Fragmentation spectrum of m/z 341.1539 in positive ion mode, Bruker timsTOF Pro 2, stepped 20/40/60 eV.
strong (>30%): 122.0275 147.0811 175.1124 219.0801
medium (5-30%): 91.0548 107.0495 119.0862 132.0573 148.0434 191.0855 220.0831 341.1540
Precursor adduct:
[M+H]+
Any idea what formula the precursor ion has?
C16H25N2O4S+
Assign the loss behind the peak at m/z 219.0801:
C8H10O
Formula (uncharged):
C16H24N2O4S
Which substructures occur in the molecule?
amide; sulfonamide; benzene ring; pyrrolidine
Structure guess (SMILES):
CCOc1ccc(C2CCCN2C(=O)CN(C)S(C)(=O)=O)cc1
